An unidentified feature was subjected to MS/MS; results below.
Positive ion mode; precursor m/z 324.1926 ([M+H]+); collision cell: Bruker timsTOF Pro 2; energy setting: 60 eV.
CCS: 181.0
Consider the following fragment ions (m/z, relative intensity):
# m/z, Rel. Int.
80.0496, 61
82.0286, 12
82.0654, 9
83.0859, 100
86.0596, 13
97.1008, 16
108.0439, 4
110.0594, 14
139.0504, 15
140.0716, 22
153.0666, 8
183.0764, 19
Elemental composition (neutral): C16H25N3O4. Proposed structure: C(C(=O)NCc1cn(CCOC)c(=O)[nH]c1=O)C1(C)CCCC1.
